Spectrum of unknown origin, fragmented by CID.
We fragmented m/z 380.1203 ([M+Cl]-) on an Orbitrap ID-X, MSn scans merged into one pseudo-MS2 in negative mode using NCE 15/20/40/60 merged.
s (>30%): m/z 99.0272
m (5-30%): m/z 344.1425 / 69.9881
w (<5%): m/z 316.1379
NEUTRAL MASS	345.1511
PRECURSOR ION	C18H23ClN3O2S-
FRAGMENTS	344.1425 C18H22N3O2S-
FORMULA	C18H23N3O2S
SMILES	CCCc1nnsc1C(=O)NCC1(c2ccccc2)CCOCC1
